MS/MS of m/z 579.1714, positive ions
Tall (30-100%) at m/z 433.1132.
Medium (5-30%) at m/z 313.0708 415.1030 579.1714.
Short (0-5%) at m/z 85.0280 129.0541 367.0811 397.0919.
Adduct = [M+H]+
Formula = C27H30O14
Neutral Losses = C6H10O4 (an anhydro-deoxyhexose) to 433.1132
Class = Flavonoids / Flavonoid glycosides
Groups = phenol; alcohol; glycoside; benzene ring
Smiles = CC1OC(OC2C(c3c(O)cc4oc(-c5ccc(O)cc5)cc(=O)c4c3O)OC(CO)C(O)C2O)C(O)C(O)C1O
Name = isovitexin 2''-O-rhamnoside
Instrument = Orbitrap ID-X
Collision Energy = 15% (normalized)
